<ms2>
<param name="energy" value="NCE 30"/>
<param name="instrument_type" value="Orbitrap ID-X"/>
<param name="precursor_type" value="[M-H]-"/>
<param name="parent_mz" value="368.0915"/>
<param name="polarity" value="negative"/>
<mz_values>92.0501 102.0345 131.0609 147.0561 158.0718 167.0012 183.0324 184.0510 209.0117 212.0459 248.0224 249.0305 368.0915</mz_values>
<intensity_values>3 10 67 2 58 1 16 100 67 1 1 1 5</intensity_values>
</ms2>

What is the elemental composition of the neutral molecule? C18H16ClN5O2. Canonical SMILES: CC(=O)Nc1cc(NC(=O)Cc2cnn(-c3ccccc3)n2)ccc1Cl.
